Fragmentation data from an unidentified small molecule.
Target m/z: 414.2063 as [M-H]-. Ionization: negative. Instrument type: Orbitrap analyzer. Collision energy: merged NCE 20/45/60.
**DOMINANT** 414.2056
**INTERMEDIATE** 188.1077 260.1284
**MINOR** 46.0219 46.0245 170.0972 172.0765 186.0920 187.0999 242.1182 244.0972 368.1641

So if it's [M-H]-, the molecule itself is 414.2063 + 1.0073 = 415.2136 Da.
43 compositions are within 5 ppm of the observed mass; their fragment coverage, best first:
C17H27F2N7O3 -1.8 ppm, 93%
C27H29NO3 -2.8 ppm, 93%
C18H31FN5O3P -3.1 ppm, 93%
Rather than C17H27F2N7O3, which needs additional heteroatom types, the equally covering C27H29NO3 is selected (-2.8 ppm, RDBE 14).
Fragment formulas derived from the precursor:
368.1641 C25H22NO2-, loss of ethanol (C2H6O)
260.1284 C15H18NO3-, loss of C12H10
188.1077 C12H14NO-, loss of C15H14O2
172.0765 C11H10NO-, loss of C16H18O2
Cleavage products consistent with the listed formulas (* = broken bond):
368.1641 *C(=O)C1=C(C)NC2=C(C(=O)CC(C)(C)C2)C1c1ccc(-c2ccccc2)cc1
260.1284 *C1C(C(=O)OCC)=C(C)NC2=C1C(=O)CC(C)(C)C2
188.1077 *C1=C(C)NC2=C(C(=O)CC(C)(C)C2)C1*
The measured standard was ITD-1 (C27H29NO3), SMILES CCOC(=O)C1=C(C)NC2=C(C(=O)CC(C)(C)C2)C1c1ccc(-c2ccccc2)cc1.
Why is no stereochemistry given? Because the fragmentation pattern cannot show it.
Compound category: Phenylquinolines
